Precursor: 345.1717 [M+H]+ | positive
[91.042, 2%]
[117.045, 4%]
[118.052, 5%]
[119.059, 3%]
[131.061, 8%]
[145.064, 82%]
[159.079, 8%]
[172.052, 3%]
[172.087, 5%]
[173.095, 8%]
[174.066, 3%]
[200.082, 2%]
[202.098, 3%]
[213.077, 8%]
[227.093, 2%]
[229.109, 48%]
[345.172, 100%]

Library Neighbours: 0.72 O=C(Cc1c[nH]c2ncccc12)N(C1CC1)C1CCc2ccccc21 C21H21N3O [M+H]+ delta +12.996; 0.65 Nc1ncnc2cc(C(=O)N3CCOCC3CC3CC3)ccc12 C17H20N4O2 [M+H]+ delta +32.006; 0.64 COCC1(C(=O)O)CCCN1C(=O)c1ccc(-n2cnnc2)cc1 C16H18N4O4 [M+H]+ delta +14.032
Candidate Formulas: C21H20N4O (+2.1 ppm), C11H18F2N10O (+3.2 ppm), C16H26FN2O3P (-6.1 ppm), C13H27ClF2N4S (+9.1 ppm); 53 CHNOPSFCl formulas within 10 ppm
Formula: C21H20N4O
Groups: amide; benzene ring
Smiles: C1CC1N(C(=O)c1ccc(-n2cncn2)cc1)C1CCc2ccccc21
Name: N-cyclopropyl-N-(2,3-dihydro-1H-inden-1-yl)-4-(1H-1,2,4-triazol-1-yl)benzamide
Instrument: Bruker timsTOF Pro 2
Collision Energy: 20/40/60 eV combined
Ccs: 196.8
